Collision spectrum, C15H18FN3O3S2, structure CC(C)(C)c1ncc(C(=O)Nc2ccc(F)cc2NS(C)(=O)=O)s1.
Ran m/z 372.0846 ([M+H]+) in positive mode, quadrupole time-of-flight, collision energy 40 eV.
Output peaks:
86.0068 7
126.0377 6 C6H8NS+
140.0535 10
141.0611 82 C7H11NS+
142.0688 62 C7H12NS+
152.0384 6
165.0467 8
168.0485 11
177.0464 18
182.0315 6
190.0203 7 C6H7FN2O2S+
204.0574 5
210.0264 100
251.1023 6 C13H16FN2S+
260.1205 11
276.0972 89 C14H15FN3S+
277.0951 17
292.0929 6
293.1000 7 C14H16FN3OS+
